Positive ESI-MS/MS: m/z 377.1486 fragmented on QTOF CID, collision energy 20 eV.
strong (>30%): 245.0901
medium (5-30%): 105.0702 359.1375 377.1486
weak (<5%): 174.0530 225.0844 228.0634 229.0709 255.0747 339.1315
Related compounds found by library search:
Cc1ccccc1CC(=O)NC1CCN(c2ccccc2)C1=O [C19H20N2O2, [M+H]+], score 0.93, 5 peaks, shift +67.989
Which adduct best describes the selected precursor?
[M+H]+
Monoisotopic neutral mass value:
376.1399
Formula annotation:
C20H19F3N2O2
What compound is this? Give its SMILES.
CC(C(=O)NC1CCN(c2ccccc2C(F)(F)F)C1=O)c1ccccc1
